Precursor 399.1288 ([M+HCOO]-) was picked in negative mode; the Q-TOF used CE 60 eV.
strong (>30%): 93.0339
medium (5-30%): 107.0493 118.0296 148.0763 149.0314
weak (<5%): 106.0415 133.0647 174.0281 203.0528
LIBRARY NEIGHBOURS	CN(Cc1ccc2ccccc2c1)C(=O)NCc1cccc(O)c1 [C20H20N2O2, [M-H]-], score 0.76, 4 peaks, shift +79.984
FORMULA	C16H17F3N4O2
FRAGMENTS	148.0763 C9H10NO-; 118.0296 C7H4NO-; 107.0493 C7H7O-; 93.0339 C6H5O-
SMILES	CC1Oc2ccccc2C1NC(=O)NCc1cn(C)nc1C(F)(F)F
